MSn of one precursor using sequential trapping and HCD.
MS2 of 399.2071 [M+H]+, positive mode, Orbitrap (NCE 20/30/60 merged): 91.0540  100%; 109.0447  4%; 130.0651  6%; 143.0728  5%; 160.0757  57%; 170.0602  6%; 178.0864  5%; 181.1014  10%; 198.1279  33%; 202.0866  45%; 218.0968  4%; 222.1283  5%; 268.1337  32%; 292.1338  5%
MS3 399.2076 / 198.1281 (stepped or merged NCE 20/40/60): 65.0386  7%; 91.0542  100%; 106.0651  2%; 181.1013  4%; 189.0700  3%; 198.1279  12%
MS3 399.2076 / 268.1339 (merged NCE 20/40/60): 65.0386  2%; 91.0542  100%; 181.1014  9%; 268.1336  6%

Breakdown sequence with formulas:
C26H27N2O2+, minus C12H11NO2 gives C14H16N+
C26H27N2O2+, minus C9H9N gives C17H18NO2+
Write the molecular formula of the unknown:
C26H26N2O2
Molecule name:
TRPM8 antagonist 2
Write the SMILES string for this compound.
COC(=O)C(Cc1c[nH]c2ccccc12)N(Cc1ccccc1)Cc1ccccc1
